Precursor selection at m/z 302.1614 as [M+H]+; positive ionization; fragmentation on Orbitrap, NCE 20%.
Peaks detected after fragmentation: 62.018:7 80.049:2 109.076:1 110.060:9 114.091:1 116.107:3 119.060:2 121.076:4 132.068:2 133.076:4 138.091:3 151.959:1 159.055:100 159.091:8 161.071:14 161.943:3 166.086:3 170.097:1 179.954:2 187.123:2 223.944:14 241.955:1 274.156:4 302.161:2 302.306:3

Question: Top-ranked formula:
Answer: C15H19N5O2
Question: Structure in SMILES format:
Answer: CC1CCOCCN1C(=O)c1cn(Cc2ccccn2)nn1
Question: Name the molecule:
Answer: 5-methyl-4-{1-[(pyridin-2-yl)methyl]-1H-1,2,3-triazole-4-carbonyl}-1,4-oxazepane
